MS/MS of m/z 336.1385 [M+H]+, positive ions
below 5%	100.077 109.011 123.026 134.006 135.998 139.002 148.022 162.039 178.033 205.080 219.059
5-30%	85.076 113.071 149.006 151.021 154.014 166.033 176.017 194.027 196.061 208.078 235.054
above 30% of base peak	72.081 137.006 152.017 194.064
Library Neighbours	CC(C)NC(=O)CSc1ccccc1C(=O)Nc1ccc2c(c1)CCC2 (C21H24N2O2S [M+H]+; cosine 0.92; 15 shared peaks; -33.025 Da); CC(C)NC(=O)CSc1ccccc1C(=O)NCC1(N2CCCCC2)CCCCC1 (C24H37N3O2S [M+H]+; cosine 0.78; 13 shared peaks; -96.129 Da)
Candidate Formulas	C11H16F3N7O2 (-1.6 ppm), C14H15F2N7O (+1.8 ppm), C16H21N3O3S (+2.6 ppm), C15H24Cl2FN3 (-5.7 ppm), C17H22NO4P (+7.7 ppm); 59 CHNOPSFCl formulas within 10 ppm
Formula	C16H21N3O3S
Fragments	194.064 C10H12NOS+, 152.017 C7H6NOS+, 72.081 C4H10N+
Smiles	CC(C)NC(=O)CSc1ccccc1C(=O)N1CCNC(=O)C1
Instrument	Bruker timsTOF Pro 2
Collision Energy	40 eV
Ccs	178.7
